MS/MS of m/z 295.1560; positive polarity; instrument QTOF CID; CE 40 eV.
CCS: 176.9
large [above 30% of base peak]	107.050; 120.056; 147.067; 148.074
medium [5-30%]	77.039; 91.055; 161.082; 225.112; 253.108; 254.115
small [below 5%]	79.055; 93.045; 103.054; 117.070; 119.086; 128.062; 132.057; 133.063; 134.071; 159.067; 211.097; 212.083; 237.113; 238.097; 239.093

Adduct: [M+H]+
Candidate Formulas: C9H20ClFN8 (+1.3 ppm), C17H18N4O (+2.3 ppm), C9H19F5N4O (+2.8 ppm); 21 CHNOPSFCl formulas within 10 ppm
Formula: C17H18N4O
Smiles: c1c(CNc2cnc3[nH]nc(C)c3c2)cccc1OCC=C
Name: 3-methyl-N-{[3-(prop-2-en-1-yloxy)phenyl]methyl}-1H-pyrazolo[3,4-b]pyridin-5-amine
